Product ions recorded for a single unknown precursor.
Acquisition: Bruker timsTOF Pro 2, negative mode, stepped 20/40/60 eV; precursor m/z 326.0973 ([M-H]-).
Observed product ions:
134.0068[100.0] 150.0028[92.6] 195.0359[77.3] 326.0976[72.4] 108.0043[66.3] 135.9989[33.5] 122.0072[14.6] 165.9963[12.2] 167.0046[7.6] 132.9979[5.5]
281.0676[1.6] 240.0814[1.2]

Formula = C17H17N3O2S
Smiles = CCONC(=O)c1ccc(SCc2cn3ccccc3n2)cc1
